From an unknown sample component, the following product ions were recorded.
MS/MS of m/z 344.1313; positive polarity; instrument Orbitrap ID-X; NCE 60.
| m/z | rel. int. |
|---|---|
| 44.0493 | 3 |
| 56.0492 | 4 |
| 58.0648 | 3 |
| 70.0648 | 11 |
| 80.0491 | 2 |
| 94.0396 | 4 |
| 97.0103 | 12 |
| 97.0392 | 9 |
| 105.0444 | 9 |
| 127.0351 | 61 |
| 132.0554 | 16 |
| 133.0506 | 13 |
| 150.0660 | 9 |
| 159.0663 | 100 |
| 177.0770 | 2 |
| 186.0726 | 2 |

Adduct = [M+H]+
Formula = C17H15F2N5O
Smiles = CN(C(=O)Cc1ccc(F)cc1F)C1CN(c2nccnc2C#N)C1
